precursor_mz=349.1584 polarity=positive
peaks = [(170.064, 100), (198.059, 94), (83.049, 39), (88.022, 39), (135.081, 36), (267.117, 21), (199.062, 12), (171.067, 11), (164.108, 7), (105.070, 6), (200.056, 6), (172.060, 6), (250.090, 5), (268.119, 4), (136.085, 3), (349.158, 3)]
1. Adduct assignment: [M+H]+
2. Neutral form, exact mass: 348.1508
3. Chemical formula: C18H24N2O3S
4. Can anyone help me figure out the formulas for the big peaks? 267.117 C13H19N2O2S+; 198.059 C9H12NO2S+; 170.064 C8H12NOS+; 164.108 C10H14NO+; 135.081 C9H11O+; 105.070 C8H9+; 88.022 C3H6NS+; 83.049 C5H7O+
5. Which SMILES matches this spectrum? COc1ccc(CCNC(=O)C2CSCN2C(=O)C2CCC2)cc1
6. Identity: 3-cyclobutanecarbonyl-N-[2-(4-methoxyphenyl)ethyl]-1,3-thiazolidine-4-carboxamide
7. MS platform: Bruker timsTOF Pro 2
8. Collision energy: 20/40/60 eV combined
9. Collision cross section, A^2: 177.7
